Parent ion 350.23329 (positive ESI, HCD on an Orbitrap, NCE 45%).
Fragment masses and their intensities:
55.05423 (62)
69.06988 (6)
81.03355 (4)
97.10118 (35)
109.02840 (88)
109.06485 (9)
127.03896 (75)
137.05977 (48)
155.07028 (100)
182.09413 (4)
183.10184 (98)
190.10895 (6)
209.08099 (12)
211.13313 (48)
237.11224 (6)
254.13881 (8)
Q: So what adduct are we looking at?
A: [M+H]+
Q: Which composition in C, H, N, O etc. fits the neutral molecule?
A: C20H31NO4
Q: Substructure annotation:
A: amide, benzene ring
Q: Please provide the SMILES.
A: CCOc1cc(C(=O)NC2CCCCC2C)cc(OCC)c1OCC
